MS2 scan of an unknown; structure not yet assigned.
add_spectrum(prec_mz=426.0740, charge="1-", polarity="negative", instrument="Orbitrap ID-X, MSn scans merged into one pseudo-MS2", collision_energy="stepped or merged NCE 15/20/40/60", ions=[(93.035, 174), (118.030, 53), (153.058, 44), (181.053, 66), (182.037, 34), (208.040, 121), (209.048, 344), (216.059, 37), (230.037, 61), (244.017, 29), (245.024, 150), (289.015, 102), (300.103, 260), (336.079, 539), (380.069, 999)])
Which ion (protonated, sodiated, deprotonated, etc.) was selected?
[M+HCOO]-
Which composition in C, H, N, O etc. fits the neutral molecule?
C21H16ClNO4
Enter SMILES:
O=C(Nc1ccc(Cl)c(C(=O)O)c1)c1ccc(OCc2ccccc2)cc1
